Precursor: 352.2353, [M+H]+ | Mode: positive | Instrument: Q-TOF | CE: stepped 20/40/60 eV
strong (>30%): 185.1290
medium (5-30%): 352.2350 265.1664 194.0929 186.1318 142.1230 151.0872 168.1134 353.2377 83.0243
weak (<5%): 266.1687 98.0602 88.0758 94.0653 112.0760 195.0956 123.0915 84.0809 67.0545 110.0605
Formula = C17H29N5O3
Smiles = Cc1noc(C2CCN(C(=O)NC(C)C(C)N3CCOCC3)CC2)n1
